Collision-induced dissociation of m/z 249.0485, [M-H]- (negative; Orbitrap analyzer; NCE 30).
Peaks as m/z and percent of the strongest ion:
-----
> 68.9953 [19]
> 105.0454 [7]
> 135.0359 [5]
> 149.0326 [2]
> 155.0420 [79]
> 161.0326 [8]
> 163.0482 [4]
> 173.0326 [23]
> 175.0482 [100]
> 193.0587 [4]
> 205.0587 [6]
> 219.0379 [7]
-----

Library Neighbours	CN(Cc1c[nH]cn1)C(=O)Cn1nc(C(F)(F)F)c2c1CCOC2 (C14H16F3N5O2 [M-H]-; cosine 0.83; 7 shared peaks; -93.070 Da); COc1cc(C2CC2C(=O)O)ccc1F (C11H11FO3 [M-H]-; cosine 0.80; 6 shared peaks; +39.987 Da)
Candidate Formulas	C14H12ClFO (-1.2 ppm), C12H8F2N2O2 (+1.6 ppm), C9H9F3N2O3 (-3.0 ppm), C9H12ClF5 (+4.0 ppm); 11 CHNOPSFCl formulas within 5 ppm
Formula	C9H9F3N2O3
Precursor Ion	C9H8F3N2O3-
Fragments	175.0482 C7H6F3N2-; 173.0326 C7H4F3N2-; 161.0326 C6H4F3N2-; 155.0420 C7H5F2N2-; 68.9953 CF3-
Groups	carboxylic acid; pyrazole; trifluoromethyl
Smiles	O=C(O)Cn1nc(C(F)(F)F)c2c1CCOC2
